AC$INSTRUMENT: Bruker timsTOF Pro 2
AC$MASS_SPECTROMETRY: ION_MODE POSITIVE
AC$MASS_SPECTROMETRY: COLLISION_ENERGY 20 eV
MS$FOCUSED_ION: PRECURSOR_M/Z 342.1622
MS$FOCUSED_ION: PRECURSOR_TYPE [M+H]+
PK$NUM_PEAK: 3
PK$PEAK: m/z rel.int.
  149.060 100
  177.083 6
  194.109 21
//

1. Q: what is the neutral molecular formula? C19H20FN3O2
2. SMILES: CCn1c(CNC(C)c2ccc3c(c2)OCO3)nc2cc(F)ccc21
